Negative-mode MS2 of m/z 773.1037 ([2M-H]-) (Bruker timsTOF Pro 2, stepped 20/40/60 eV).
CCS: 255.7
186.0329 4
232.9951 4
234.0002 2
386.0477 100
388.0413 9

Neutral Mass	387.0559
Formula	C14H17N3O6S2
Groups	ester; sulfone; sulfonamide; benzene ring; pyrazole
Smiles	CCOC(=O)c1cc(NS(=O)(=O)c2ccc(S(=O)(=O)CC)cc2)[nH]n1
